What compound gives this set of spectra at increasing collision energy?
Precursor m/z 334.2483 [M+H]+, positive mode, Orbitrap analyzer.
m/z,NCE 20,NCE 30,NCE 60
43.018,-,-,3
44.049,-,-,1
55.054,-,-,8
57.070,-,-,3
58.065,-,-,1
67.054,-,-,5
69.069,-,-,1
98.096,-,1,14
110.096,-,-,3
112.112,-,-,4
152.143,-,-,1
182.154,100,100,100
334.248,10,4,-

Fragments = 182.154 C11H20NO+; 98.096 C6H12N+
Formula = C19H31N3O2
Smiles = CC(C)(C)c1ccc(OCC2CCN(CC3CCOC3)CC2)nn1
